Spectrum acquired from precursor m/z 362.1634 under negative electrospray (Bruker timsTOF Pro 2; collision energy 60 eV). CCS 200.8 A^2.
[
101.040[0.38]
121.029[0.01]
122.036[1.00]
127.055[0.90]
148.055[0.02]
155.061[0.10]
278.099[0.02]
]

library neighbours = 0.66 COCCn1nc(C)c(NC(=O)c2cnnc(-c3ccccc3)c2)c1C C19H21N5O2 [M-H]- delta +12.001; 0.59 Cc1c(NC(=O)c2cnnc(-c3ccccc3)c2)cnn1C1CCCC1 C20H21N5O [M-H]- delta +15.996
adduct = [M-H]-
candidate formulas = C11H23FN9O2P (+2.9 ppm), C20H21N5O2 (+3.2 ppm), C16H26FNO7 (+3.7 ppm), C16H27ClFN3O3 (-5.0 ppm), C19H25NO6 (+6.9 ppm); 55 CHNOPSFCl formulas within 10 ppm
formula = C20H21N5O2
groups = amide, benzene ring, pyrazole
smiles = Cc1c(NC(=O)c2cnnc(-c3ccccc3)c2)cnn1C1CCOCC1
name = N-[5-methyl-1-(oxan-4-yl)-1H-pyrazol-4-yl]-6-phenylpyridazine-4-carboxamide
